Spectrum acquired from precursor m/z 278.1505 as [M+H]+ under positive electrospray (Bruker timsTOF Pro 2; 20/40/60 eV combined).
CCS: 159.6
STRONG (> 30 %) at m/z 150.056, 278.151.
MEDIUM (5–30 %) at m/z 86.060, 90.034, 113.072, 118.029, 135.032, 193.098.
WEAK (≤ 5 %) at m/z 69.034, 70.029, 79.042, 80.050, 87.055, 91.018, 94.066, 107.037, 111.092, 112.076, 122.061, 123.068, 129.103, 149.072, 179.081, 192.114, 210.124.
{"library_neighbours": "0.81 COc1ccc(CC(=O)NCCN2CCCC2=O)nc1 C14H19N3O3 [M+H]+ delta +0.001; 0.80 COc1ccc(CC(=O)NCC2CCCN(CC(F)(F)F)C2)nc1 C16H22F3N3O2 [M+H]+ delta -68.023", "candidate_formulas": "C11H20FN3O4 (-2.0 ppm), C14H19N3O3 (+2.1 ppm), C13H24ClNO3 (-4.5 ppm), C14H22ClF2N (+8.4 ppm); 11 CHNOPSFCl formulas within 10 ppm", "formula": "C14H19N3O3", "fragments": "193.098 C10H13N2O2+; 150.056 C8H8NO2+; 135.032 C7H5NO2+; 129.103 C6H13N2O+; 118.029 C7H4NO+; 113.072 C5H9N2O+; 90.034 C6H4N+; 86.060 C4H8NO+", "groups": "amide; lactam; methoxy; pyridine", "smiles": "COc1cc(CC(=O)N2CCNC(=O)CC2C)ccn1", "name": "1-[2-(2-methoxypyridin-4-yl)acetyl]-7-methyl-1,4-diazepan-5-one"}
